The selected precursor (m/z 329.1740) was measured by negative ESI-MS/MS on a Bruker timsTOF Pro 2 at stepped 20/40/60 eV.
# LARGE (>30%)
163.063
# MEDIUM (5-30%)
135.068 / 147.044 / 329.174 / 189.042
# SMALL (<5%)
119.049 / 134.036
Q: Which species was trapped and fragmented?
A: [M-H]-
Q: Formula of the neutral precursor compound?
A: C16H22N6O2
Q: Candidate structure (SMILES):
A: O=C(NCc1nc(-c2ccco2)n[nH]1)NCC1CCN(C2CC2)C1
